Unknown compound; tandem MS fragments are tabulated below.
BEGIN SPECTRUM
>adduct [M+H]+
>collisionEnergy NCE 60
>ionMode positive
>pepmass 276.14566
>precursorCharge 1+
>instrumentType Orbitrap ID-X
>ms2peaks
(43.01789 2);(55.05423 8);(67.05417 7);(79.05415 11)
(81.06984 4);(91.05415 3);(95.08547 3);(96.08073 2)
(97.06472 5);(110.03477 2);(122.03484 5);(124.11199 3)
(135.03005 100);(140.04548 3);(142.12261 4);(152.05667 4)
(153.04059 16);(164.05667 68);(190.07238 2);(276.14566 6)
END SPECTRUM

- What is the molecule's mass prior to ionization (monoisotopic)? 275.1382
- Which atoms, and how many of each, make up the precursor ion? C13H18N5O2+
- Interpreted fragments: 164.05667 C6H6N5O+; 135.03005 C5H3N4O+; 79.05415 C6H7+; 67.05417 C5H7+; 55.05423 C4H7+
- Interpret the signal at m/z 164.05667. C6H6N5O+
- Which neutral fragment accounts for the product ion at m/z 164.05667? C7H12O
- Formula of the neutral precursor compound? C13H17N5O2
- Tentative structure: O=c1[nH]c(N2CCC3(CCCOC3)C2)nc2[nH]ncc12
